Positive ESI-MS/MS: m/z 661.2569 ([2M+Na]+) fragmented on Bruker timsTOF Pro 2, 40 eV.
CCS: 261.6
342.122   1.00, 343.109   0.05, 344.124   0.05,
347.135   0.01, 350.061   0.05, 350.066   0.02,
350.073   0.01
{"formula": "C16H18FN3O3", "precursor_ion": "C32H36F2N6NaO6+"}
